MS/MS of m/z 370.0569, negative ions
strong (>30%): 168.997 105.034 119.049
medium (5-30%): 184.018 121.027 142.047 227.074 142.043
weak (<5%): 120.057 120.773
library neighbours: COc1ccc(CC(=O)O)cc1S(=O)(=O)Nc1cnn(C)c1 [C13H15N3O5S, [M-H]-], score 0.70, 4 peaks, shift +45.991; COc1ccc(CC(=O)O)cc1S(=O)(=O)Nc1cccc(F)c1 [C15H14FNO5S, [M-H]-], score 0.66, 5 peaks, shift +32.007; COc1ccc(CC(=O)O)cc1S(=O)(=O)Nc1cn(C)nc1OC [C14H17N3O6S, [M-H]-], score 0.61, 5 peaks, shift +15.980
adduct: [M-H]-
formula: C16H15F2NO5S
fragments: 142.047 C7H6F2N-; 119.049 C8H7O-; 105.034 C7H5O-
smiles: COc1ccc(CC(=O)O)cc1S(=O)(=O)N(C)c1ccc(F)c(F)c1
name: 2-{3-[(3,4-difluorophenyl)(methyl)sulfamoyl]-4-methoxyphenyl}acetic acid
instrument: Bruker timsTOF Pro 2
collision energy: 40 eV
ccs: 183.8
